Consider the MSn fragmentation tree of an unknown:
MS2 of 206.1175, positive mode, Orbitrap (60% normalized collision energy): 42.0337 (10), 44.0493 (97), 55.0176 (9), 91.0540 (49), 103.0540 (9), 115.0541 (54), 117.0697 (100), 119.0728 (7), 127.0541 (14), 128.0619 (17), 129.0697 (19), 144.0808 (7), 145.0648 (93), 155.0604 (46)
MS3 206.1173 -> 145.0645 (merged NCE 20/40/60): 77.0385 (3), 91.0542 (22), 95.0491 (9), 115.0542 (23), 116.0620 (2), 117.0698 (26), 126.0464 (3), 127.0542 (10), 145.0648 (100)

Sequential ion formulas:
C12H16NO2+ -(C2H7NO)-> C10H9O+
So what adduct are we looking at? [M+H]+. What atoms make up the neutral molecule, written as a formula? C12H15NO2. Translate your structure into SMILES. CN1CC(C(=O)O)C(c2ccccc2)C1. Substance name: 1-methyl-4-phenylpyrrolidine-3-carboxylic acid.
